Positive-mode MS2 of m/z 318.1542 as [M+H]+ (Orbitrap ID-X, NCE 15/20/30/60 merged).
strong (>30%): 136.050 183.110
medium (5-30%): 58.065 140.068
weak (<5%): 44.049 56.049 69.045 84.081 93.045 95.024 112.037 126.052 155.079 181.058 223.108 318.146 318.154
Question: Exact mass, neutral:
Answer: 317.1463
Question: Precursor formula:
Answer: C13H19F3N5O+
Question: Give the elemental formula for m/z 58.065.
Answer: C3H8N+
Question: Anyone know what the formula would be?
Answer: C13H18F3N5O
Question: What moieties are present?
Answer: tertiary amine, urea, pyrimidine, trifluoromethyl
Question: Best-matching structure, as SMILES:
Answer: Cc1nccc(NC(=O)N2CCCN(CC(F)(F)F)CC2)n1
